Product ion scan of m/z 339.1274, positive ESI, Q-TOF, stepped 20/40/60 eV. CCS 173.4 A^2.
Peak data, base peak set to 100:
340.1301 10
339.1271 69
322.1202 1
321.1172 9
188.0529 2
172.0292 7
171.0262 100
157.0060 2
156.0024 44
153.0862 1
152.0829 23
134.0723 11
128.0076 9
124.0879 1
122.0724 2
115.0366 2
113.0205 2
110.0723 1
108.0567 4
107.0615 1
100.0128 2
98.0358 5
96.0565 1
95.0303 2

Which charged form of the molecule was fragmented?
[M+H]+
Q: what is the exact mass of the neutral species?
338.1190
Which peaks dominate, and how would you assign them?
321.1172 C15H15F2N4O2+, 171.0262 C8H5F2O2+
Which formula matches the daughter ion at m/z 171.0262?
C8H5F2O2+
What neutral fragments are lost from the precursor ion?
H2O (water) to 321.1172
What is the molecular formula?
C15H16F2N4O3
Which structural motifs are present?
amide; methoxy; benzene ring; aryl fluoride
Translate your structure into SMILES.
COc1c(F)ccc(F)c1C(=O)NCC1CCC(c2ncn[nH]2)O1
